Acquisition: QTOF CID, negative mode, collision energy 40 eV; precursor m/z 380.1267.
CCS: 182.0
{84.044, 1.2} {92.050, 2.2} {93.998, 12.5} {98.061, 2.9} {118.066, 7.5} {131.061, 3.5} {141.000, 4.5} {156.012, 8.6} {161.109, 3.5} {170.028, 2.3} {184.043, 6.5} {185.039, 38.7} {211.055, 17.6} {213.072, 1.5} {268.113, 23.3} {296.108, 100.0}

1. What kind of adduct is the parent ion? [M-H]-
2. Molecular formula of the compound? C15H22F3N3O3S
3. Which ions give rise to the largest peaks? 296.108 C13H18N3O3S-; 268.113 C12H18N3O2S-; 211.055 C9H11N2O2S-
4. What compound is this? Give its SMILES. CNS(=O)(=O)c1ccccc1N1CCN(CC(O)CC(F)(F)F)CC1
5. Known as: N-methyl-2-[4-(4,4,4-trifluoro-2-hydroxybutyl)piperazin-1-yl]benzene-1-sulfonamide
